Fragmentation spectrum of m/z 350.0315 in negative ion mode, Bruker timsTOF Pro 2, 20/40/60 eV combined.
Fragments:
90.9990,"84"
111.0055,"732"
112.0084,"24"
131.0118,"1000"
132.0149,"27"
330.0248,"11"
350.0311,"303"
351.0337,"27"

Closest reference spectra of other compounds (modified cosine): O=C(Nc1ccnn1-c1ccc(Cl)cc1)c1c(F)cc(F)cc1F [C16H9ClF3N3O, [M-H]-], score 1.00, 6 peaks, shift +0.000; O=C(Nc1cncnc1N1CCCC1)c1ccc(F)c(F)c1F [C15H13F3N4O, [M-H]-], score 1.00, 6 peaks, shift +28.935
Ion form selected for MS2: [M-H]-
What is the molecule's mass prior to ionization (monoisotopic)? 351.0386
From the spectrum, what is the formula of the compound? C16H9ClF3N3O
Which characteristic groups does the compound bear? amide; benzene ring; pyrazole; aryl fluoride; aryl chloride
Inferred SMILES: O=C(Nc1ccnn1-c1cccc(Cl)c1)c1c(F)cc(F)cc1F
